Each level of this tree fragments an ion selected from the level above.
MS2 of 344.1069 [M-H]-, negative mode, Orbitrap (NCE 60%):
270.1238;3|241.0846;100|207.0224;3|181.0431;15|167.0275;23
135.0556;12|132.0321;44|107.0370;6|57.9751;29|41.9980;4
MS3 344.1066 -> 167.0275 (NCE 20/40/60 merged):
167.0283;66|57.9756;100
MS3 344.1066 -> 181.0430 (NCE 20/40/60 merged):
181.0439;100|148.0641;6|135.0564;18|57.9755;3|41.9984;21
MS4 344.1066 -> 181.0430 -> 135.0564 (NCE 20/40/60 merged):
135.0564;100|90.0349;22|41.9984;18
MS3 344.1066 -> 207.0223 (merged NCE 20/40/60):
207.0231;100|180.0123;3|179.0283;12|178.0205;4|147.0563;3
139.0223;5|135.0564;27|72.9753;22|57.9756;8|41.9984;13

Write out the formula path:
C17H18N3O3S- -(C10H11NO2)-> C7H7N2OS-
C17H18N3O3S- -(C9H9NO2)-> C8H9N2OS- -(CH2S)-> C7H7N2O-
C17H18N3O3S- -(C8H11NO)-> C9H7N2O2S-
Neutral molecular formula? C17H19N3O3S. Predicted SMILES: CCOc1ccc(NC(=O)CSc2nc(=O)c3c([nH]2)CCC3)cc1.
